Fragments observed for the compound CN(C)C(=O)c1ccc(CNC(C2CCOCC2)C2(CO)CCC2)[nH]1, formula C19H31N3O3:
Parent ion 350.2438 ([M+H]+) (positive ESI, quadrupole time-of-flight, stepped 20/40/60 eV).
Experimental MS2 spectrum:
> 30 %:
106.029; 151.087; 200.165
5–30 %:
78.034; 79.054; 83.049; 91.054; 93.070; 105.070; 108.045; 119.086; 121.101; 123.092
≤ 5 %:
77.038; 80.049; 81.070; 107.086; 109.102; 135.117; 147.118
CCS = 185.8
